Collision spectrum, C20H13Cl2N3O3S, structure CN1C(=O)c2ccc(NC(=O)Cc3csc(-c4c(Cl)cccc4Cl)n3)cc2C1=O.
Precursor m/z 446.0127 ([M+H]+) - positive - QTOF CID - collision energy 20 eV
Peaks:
strong (>30%): 241.9597 [C10H6Cl2NS+] 269.9548 [C11H6Cl2NOS+] 446.0134 [C20H14Cl2N3O3S+]
medium (5-30%): 177.0667 [C9H9N2O2+]
weak (<5%): 428.0036 [C20H12Cl2N3O2S+]
Ion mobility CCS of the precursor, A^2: 207.8
